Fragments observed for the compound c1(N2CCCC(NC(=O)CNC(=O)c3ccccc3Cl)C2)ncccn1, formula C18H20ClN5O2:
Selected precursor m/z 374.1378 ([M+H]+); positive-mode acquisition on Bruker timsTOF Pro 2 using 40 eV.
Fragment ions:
108.056; 15 = C5H6N3+ / 111.000; 4 = C6H4Cl+
134.072; 17 = C7H8N3+ / 138.995; 64 = C7H4ClO+
162.103; 100 = C9H12N3+ / 168.021; 4 = C8H7ClNO+
Collision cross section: 178.3
